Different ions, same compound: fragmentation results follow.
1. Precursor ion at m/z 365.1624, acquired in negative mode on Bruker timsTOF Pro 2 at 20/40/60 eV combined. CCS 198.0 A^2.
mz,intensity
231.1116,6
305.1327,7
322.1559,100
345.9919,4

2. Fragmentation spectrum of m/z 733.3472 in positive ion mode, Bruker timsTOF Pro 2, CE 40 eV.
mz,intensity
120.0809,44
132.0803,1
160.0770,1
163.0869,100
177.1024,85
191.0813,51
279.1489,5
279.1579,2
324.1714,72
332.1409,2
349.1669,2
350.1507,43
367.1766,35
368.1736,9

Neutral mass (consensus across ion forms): 366.1697 from 365.1624 as [M-H]-; 366.1700 from 733.3472 as [2M+H]+
formula: C20H22N4O3
fragments: from the [2M+H]+ precursor, 324.1714 C19H22N3O2+, 191.0813 C10H11N2O2+, 177.1024 C10H13N2O+, 163.0869 C9H11N2O+, 120.0809 C8H10N+
smiles: N1(c2ccccc2)CCC(NC(=O)C(Cc2ccccc2)NC(N)=O)C1=O
name: 2-(carbamoylamino)-N-(2-oxo-1-phenylpyrrolidin-3-yl)-3-phenylpropanamide
